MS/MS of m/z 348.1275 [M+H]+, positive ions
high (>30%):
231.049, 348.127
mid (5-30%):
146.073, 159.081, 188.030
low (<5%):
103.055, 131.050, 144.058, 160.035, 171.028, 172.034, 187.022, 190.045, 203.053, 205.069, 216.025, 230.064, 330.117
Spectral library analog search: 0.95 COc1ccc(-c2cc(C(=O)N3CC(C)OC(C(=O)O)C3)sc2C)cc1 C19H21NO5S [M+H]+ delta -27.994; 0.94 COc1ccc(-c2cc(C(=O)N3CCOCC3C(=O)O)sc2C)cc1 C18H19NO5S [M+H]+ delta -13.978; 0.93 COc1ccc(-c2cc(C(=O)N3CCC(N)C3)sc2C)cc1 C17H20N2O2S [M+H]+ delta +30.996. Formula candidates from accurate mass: C18H21NO4S (+3.2 ppm), C21H18ClN3 (+3.7 ppm), C13H22ClN5O2S (+5.6 ppm), C22H13N5 (+9.0 ppm); 71 CHNOPSFCl formulas within 10 ppm. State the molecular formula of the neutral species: C18H21NO4S. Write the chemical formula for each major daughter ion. 231.049 C13H11O2S+; 203.053 C12H11OS+; 188.030 C11H8OS+. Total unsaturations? 9. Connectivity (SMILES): COc1ccc(-c2cc(C(=O)NC3(CO)CCOC3)sc2C)cc1. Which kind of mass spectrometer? Bruker timsTOF Pro 2. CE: 20/40/60 eV combined. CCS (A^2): 188.2.
